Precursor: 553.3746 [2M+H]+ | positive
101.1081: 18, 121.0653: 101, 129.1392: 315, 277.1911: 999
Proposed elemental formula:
C16H24N2O2
Structure, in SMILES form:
CCCN(C(=O)Cc1ccccc1OC)C1CCNC1
MS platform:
Bruker timsTOF Pro 2
CE:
20/40/60 eV combined
CCS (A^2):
237.3
